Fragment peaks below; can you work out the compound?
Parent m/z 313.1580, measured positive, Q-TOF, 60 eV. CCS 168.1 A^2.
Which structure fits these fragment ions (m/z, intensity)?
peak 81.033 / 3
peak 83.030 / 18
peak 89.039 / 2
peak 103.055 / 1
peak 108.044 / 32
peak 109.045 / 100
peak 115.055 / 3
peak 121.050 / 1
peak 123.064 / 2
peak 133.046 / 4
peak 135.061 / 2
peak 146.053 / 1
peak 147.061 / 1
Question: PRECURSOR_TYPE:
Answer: [M+H]+
Question: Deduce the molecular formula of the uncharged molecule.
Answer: C16H17FN6
Question: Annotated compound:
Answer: N-{[1-(3-fluorophenyl)cyclobutyl]methyl}-3-methyl-3H-[1,2,3]triazolo[4,5-d]pyrimidin-7-amine
Question: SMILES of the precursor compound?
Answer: Cn1nnc2c(NCC3(c4cccc(F)c4)CCC3)ncnc21
